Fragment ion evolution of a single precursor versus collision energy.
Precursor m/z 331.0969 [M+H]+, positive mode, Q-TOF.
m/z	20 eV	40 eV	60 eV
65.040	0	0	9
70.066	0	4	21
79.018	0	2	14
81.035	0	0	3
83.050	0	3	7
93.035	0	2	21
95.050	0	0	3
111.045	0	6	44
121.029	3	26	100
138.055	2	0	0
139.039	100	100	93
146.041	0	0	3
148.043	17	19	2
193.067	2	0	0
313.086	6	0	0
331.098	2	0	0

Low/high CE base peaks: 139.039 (C7H7O3+) / 121.029 (C7H5O2+).
- Main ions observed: 148.043 C5H10NO2S+; 139.039 C7H7O3+; 121.029 C7H5O2+; 111.045 C6H7O2+; 93.035 C6H5O+; 79.018 C5H3O+; 70.066 C4H8N+
- Assigned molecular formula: C13H18N2O6S
- What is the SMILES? Cc1oc(CNC(=O)C2CCCN2S(C)(=O)=O)cc1C(=O)O
